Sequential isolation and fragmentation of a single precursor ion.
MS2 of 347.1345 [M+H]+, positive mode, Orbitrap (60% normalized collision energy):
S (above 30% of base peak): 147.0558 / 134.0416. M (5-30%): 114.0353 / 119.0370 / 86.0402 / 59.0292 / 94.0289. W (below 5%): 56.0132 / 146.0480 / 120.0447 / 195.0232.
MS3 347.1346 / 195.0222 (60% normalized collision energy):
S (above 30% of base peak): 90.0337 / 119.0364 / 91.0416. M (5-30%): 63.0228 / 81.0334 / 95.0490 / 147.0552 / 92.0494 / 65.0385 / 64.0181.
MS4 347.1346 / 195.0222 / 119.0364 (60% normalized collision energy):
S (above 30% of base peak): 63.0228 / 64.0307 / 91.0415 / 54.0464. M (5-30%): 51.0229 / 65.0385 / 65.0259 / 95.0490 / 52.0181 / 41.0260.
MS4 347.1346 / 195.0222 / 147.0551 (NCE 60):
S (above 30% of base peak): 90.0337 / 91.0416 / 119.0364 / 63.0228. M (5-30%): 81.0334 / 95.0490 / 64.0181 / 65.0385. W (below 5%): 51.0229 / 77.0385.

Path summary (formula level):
C14H21F2N4O2S+, minus C6H14F2N2 gives C8H7N2O2S+, minus CH2NOS gives C7H5NO+
C14H21F2N4O2S+, minus C6H14F2N2 gives C8H7N2O2S+, minus OS gives C8H7N2O+
Question: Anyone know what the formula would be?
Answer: C14H20F2N4O2S
Question: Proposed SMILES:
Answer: N(C)=S(=O)(c1ccc(NC(=O)N2CCC(F)(F)C2)cc1)N(C)C
